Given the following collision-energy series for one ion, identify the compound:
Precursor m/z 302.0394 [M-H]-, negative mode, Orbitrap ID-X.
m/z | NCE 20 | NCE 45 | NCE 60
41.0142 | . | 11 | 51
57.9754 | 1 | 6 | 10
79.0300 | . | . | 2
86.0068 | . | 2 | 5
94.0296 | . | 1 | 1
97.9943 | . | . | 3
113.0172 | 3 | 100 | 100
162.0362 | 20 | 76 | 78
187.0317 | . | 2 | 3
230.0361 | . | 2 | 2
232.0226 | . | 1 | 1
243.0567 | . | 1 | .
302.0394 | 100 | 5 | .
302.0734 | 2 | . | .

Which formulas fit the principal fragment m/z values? 162.0362 C9H5FNO-. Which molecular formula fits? C14H10FN3O2S. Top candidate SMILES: Cc1cnc(NC(=O)c2c[nH]c3c(F)cccc3c2=O)s1.
